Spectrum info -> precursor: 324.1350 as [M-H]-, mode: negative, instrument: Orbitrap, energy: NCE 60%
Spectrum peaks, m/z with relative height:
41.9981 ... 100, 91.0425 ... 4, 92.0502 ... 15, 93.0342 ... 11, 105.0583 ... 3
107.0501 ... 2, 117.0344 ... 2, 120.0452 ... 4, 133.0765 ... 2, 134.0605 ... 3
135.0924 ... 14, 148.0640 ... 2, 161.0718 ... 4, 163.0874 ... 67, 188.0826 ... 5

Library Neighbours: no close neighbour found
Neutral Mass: 325.1426
Formula: C18H19N3O3
Fragments: 163.0874 C9H11N2O-; 135.0924 C8H11N2-; 93.0342 C6H5O-; 92.0502 C6H6N-; 41.9981 CNO-
Rdbe: 11
Smiles: CN(C)C(=O)c1cccc(NC(=O)NC2COc3ccccc32)c1
